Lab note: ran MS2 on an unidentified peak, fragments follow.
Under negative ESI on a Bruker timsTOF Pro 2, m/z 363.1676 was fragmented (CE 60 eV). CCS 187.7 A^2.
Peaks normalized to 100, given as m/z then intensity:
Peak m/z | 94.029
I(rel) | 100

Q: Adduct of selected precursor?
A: [M+HCOO]-
Q: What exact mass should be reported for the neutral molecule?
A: 318.1692
Q: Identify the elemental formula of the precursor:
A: C17H23N4O5-
Q: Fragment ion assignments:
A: 94.029 C5H4NO-
Q: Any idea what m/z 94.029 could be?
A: C5H4NO-
Q: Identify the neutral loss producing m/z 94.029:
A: C12H19N3O4
Q: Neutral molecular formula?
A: C16H22N4O3
Q: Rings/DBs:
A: 8
Q: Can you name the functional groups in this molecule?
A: urea; pyridine
Q: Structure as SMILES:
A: Cc1noc(C)c1CC(C)NC(=O)NCCOc1cccnc1
